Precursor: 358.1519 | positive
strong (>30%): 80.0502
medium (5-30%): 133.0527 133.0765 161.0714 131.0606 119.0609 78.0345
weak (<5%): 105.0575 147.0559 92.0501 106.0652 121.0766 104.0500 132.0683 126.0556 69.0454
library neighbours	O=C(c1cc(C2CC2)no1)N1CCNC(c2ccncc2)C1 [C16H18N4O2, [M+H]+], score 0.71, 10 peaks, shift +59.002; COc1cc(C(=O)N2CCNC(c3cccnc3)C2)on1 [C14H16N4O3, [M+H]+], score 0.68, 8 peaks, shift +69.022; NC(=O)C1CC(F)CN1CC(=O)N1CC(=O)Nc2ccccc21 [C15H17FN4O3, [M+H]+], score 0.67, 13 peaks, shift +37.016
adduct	[M+H]+
formula	C17H19N5O4
rdbe	11
smiles	Cc1noc(C2CC(O)CN2CC(=O)N2CC(=O)Nc3ccccc32)n1
instrument	Bruker timsTOF Pro 2
collision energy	60 eV
ccs	185.4
